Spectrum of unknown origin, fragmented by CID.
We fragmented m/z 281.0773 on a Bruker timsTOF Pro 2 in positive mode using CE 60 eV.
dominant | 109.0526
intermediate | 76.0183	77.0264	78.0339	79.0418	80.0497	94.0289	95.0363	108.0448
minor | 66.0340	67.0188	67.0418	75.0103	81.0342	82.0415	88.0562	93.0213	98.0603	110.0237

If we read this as [M+H]+, the neutral should be 281.0773 - 1.0073 = 280.0700 Da.
Got 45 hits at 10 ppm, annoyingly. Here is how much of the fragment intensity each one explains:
C12H12N2O6 +1.7 ppm, 100%
C10H14F2N2O3S +2.5 ppm, 100%
C13H8N6O2 -3.0 ppm, 100%
NOTE: C10H14F2N2O3S and C12H12N2O6 tie on coverage -> reporting C10H14F2N2O3S (+2.5 ppm, RDBE 4)
Major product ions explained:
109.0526 C6H7NO+, loss of C4H8F2NO2S
108.0448 C6H6NO+, loss of C4H9F2NO2S
94.0289 C5H4NO+, loss of C5H11F2NO2S
80.0497 C5H6N+, loss of C5H9F2NO3S
79.0418 C5H5N+, loss of C5H10F2NO3S
78.0339 C5H4N+, loss of C5H11F2NO3S
77.0264 C5H3N+, loss of C5H12F2NO3S
Possible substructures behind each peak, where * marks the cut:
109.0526 *c1ccc(OC)nc1
108.0448 *c1ccc(OC)nc1
94.0289 *Oc1ccc(*)cn1
80.0497 *c1ccc(*)nc1
Structure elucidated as CCN(CC(F)F)S(=O)(=O)c1ccc(OC)nc1; its formula is C10H14F2N2O3S.
